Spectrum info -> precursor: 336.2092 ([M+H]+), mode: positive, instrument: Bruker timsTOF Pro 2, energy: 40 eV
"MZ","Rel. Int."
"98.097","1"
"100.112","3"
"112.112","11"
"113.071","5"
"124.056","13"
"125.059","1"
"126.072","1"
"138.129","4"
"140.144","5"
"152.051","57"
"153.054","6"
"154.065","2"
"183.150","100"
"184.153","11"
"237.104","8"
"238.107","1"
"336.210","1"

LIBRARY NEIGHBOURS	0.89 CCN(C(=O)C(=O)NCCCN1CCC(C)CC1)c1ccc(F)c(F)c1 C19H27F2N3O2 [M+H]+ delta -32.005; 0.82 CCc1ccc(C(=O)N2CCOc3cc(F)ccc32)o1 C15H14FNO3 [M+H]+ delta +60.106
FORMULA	C18H26FN3O2
RDBE	7
SMILES	CC1CCN(CCCNC(=O)C(=O)N(C)c2ccc(F)cc2)CC1
